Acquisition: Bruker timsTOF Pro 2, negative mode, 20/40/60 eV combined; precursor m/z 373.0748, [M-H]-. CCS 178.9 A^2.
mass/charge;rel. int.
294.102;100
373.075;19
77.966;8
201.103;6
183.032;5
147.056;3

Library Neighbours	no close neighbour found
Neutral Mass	374.0816
Formula	C14H19ClN4O4S
Fragments	294.102 C14H17ClN3O2-, 201.103 C12H13N2O-, 183.032 C8H8ClN2O-, 147.056 C8H7N2O-, 77.966 NO2S-
Smiles	CNC(=O)c1cc(NC(=O)C2CCN(S(N)(=O)=O)CC2)ccc1Cl
Name	N-[4-chloro-3-(methylcarbamoyl)phenyl]-1-sulfamoylpiperidine-4-carboxamide
